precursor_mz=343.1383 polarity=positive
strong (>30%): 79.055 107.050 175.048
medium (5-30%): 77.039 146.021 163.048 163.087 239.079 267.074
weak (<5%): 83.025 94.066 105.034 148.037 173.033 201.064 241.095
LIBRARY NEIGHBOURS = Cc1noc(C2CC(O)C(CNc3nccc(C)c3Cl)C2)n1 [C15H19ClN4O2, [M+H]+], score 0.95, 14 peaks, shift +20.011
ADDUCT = [M+H]+
FORMULA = C15H17F3N4O2
FRAGMENTS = 175.048 C7H6F3N2+; 163.087 C9H11N2O+; 163.048 C6H6F3N2+; 146.021 C6H3F3N+; 79.055 C6H7+
RDBE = 8
SMILES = Cc1noc(C2CC(O)C(CNc3cc(C(F)(F)F)ccn3)C2)n1
INSTRUMENT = Bruker timsTOF Pro 2
COLLISION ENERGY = 40 eV
CCS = 182.3
